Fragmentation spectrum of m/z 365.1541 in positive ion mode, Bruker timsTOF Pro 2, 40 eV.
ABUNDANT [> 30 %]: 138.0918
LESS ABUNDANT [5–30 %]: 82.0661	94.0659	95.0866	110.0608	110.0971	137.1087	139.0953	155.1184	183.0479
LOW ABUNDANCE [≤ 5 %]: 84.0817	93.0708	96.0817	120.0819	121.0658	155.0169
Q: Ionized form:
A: [M+H]+
Q: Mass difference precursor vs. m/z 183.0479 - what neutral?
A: C9H14N2O2
Q: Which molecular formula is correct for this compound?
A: C18H24N2O4S
Q: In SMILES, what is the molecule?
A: CCS(=O)(=O)c1cccc(CC(=O)NC2CCC(=O)NC23CCC3)c1
